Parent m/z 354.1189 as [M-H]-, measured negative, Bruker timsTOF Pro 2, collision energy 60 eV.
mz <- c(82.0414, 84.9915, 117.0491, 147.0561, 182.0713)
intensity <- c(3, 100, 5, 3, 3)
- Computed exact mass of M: 355.1256
- Which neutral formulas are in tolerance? C15H16F3N5O2 (+1.6 ppm), C9H18F5N5O4 (-4.8 ppm), C12H17N7O6 (+6.0 ppm), C10H19F2N7O3S (+6.6 ppm), C12H25N3O5S2 (+7.4 ppm); 76 CHNOPSFCl formulas within 10 ppm
- Write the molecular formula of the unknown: C15H16F3N5O2
- Assign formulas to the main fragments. 84.9915 CF3O-
- SMILES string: c1ccc(N2CCC(NC(=O)c3cnnn3C)C2)cc1OC(F)(F)F
